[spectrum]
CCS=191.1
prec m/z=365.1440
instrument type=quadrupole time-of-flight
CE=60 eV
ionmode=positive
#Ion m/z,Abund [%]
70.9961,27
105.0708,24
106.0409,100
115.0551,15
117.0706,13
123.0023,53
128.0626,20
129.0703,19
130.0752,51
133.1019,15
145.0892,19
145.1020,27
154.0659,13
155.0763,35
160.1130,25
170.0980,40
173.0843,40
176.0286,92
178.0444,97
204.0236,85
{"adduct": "[M+H]+", "formula": "C20H20N4OS", "groups": "amide; benzene ring; thiazole; pyrimidine", "smiles": "c1cnc(-c2nc(C)c(C(=O)N3CCc4c(C)cc(C)cc4C3)s2)nc1"}
